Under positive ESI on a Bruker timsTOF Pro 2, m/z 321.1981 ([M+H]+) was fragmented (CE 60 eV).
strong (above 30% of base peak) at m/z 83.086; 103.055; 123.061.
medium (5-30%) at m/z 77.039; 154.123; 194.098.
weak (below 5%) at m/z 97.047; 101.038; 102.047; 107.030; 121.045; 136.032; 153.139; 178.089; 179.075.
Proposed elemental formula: C18H25FN2O2
Compound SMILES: CC(C(=O)NCCNC(=O)C1CCCCC1)c1cccc(F)c1
Can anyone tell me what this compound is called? N-[2-(cyclohexylformamido)ethyl]-2-(3-fluorophenyl)propanamide
